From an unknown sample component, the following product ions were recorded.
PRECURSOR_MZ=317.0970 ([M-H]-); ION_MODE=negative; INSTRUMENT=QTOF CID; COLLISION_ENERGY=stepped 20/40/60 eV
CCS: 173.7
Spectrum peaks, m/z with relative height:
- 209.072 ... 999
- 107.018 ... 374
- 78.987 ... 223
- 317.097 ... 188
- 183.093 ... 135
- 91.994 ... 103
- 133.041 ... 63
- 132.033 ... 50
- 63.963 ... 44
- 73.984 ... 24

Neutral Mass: 318.1038
Precursor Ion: C16H17N2O3S-
Fragments: 209.072 C13H9N2O-, 183.093 C12H11N2-, 107.018 C3H7O2S-, 91.994 C2H4O2S-, 78.987 CH3O2S-
Formula: C16H18N2O3S
Rdbe: 9
Groups: amide, sulfone, aniline nitrogen, benzene ring
Smiles: c1cccc(Nc2ccccc2NC(=O)C(C)S(C)(=O)=O)c1
